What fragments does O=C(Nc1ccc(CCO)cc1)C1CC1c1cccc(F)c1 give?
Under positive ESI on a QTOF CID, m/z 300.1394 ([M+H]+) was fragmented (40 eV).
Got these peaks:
{120.081 = 100 (C8H10N+), 145.045 = 54 (C10H6F+), 135.061 = 45 (C9H8F+), 163.056 = 22 (C10H8FO+), 115.055 = 16 (C9H7+), 103.054 = 9 (C8H7+), 133.045 = 8 (C9H6F+), 109.045 = 7 (C7H6F+), 106.065 = 4 (C7H8N+), 94.065 = 4 (C6H8N+), 77.039 = 3 (C6H5+), 93.070 = 3 (C7H9+), 118.065 = 3 (C8H8N+)}
